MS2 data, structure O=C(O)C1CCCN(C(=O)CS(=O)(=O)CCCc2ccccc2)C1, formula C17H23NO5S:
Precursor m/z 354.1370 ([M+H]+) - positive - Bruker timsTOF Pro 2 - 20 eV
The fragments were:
mz_values = [84.0810,112.0762,131.0865,152.0707,308.1319,336.1268,354.1376]
intensity_values = [47,1000,22,878,359,794,502]
ion = ["C5H10N+","C6H10NO+","","C8H10NO2+","C16H22NO3S+","C17H22NO4S+","C17H24NO5S+"]
CCS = 254.8
